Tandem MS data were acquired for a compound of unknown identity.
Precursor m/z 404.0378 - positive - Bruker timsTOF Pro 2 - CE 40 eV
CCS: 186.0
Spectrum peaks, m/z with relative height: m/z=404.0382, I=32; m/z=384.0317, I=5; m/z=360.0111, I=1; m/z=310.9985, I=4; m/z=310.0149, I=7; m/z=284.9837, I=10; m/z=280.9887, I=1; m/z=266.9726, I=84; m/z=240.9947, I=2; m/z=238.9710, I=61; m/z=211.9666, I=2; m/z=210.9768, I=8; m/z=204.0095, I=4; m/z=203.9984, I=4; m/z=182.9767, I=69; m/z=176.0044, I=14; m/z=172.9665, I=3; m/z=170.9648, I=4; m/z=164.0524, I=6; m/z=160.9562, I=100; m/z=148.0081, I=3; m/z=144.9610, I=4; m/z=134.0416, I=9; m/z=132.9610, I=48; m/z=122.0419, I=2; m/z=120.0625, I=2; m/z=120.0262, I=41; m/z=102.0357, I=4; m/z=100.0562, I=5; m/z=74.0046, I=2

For [M+H]+ the neutral molecule weighs 404.0378 - 1.0073 = 403.0305.
Only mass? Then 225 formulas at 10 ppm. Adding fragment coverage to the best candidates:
C17H11ClFN5O2S -0.2 ppm, 100%
C16H11FN5O3PS +0.2 ppm, 100%
C16H13Cl2F2N3O3 +0.8 ppm, 100%
C15H13ClF2N3O4P +1.2 ppm, 100%
Tie-break: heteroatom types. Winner C16H13Cl2F2N3O3 (+0.8 ppm, RDBE 10); runner-up C17H11ClFN5O2S needs more element kinds.
Explaining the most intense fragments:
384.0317 C16H13Cl2FN3O3+, loss of hydrogen fluoride (FH)
310.0149 C13H10Cl2N3O2+, loss of C3H4F2O
266.9726 C11H5Cl2N2O2+, loss of C5H9F2NO
164.0524 C6H8F2NO2+, loss of C10H6Cl2N2O
134.0416 C5H6F2NO+, loss of C11H8Cl2N2O2
120.0262 C4H4F2NO+, loss of C12H10Cl2N2O2
100.0562 C5H7FN+, loss of C11H7Cl2FN2O3
Substructure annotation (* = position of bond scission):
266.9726 *C(=O)c1ccc(Oc2cccc(Cl)c2Cl)nn1
164.0524 *C(=O)N1CCOCC(F)(F)C1
134.0416 *N1CCOCC(F)(F)C1
Conclusion: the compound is C1CN(C(=O)c2ccc(Oc3cccc(Cl)c3Cl)nn2)CC(F)(F)CO1, formula C16H13Cl2F2N3O3.
